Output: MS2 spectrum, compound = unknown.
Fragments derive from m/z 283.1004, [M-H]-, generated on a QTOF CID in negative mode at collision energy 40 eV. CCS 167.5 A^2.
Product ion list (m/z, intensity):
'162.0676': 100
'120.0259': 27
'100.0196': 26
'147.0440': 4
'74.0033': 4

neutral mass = 284.1073
precursor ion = C15H12FN4O-
fragments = 162.0676 C8H8N3O-; 147.0440 C7H5N3O-; 120.0259 C7H3FN-; 100.0196 C7H2N-; 74.0033 C5N-
formula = C15H13FN4O
rdbe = 11
groups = amide, nitrile, benzene ring, pyrazole, aryl fluoride
smiles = c1(C#N)cc(C(=O)Nc2[nH]nc(C3CC3)c2C)ccc1F
